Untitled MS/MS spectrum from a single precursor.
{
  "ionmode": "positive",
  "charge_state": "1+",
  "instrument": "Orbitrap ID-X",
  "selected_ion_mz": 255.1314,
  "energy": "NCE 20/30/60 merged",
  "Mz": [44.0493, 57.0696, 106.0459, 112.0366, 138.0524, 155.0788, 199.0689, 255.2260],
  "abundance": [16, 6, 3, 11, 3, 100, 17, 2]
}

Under [M+H]+, neutral M equals 255.1314 - 1.0073 = 254.1241 Da.
Candidate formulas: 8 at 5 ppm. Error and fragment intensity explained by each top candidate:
C10H17F3N2O2 -0.3 ppm, 100%
C8H14N8O2 +0.6 ppm, 98%
C11H21F2O2P -2.4 ppm, 79%
C8H22N4OS2 +2.4 ppm, 27%
C13H19FN2S -4.6 ppm, 25%
m/z 106.0459 -> C4H6F2N+ (from C10H17F3N2O2); no match within C8H14N8O2.
Fragment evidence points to C10H17F3N2O2; deviation -0.3 ppm, 2 rings plus double bonds.
Top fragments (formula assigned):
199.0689 C6H10F3N2O2+, loss of butene (C4H8)
155.0788 C5H10F3N2+, loss of a Boc group, as isobutene + CO2 (C5H8O2)
112.0366 C3H5F3N+, loss of C7H13NO2
57.0696 C4H9+, loss of C6H9F3N2O2; butyl cation
44.0493 C2H6N+, loss of C8H12F3NO2
The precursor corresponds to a C10H17F3N2O2 species with structure CC(C)(C)OC(=O)N1CCNC(C(F)(F)F)C1.
